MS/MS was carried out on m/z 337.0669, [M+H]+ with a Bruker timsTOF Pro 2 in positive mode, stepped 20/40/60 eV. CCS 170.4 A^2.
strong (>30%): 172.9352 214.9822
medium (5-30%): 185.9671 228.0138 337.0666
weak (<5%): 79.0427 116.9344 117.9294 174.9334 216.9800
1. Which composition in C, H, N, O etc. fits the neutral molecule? C14H17BrN4O
2. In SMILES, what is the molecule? c1(C)cccnc1N(C)C(=O)c1nn(C(C)C)cc1Br
